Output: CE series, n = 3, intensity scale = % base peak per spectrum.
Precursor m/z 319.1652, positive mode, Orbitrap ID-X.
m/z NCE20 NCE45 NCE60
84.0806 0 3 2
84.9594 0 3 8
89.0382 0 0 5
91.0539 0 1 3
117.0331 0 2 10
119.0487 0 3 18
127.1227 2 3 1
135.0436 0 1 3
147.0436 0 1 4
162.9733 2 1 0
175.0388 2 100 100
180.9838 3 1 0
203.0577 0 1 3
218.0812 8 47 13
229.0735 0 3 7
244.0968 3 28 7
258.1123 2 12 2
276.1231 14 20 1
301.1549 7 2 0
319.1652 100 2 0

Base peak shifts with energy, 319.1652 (C17H23N2O4+) first, then 175.0388 (C10H7O3+) at the top of the ramp.
{"adduct": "[M+H]+", "fragments": "276.1231 C15H18NO4+; 258.1123 C15H16NO3+; 244.0968 C14H14NO3+; 218.0812 C12H12NO3+; 175.0388 C10H7O3+; 119.0487 C8H7O+; 117.0331 C8H5O+", "formula": "C17H22N2O4", "smiles": "COc1cccc2cc(C(=O)N3CCN(CC(C)O)CC3)oc12"}
